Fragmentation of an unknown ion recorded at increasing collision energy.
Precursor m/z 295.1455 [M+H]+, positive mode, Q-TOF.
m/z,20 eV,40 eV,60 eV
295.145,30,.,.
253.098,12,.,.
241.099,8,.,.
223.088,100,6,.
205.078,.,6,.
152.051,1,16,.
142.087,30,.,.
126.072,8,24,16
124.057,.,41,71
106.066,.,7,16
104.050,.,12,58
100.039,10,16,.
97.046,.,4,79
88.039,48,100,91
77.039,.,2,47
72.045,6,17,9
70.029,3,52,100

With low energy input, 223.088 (C11H12FN2O2+) is the prominent product ion; with high energy input, 70.029 (C3H4NO+) is.
formula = C15H19FN2O3
smiles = Cc1cccc(NC(=O)C(=O)N2CCOCCC2C)c1F
name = N-(2-fluoro-3-methylphenyl)-2-(5-methyl-1,4-oxazepan-4-yl)-2-oxoacetamide
